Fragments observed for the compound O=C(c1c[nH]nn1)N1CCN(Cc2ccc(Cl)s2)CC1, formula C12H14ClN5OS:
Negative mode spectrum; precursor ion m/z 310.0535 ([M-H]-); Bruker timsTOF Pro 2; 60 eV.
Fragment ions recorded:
65.9975,13.7
80.9801,100.0
93.9870,38.8
95.0126,24.0
110.0062,58.3
116.9565,67.1
134.0074,25.9
137.0471,14.3
CCS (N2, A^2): 188.6
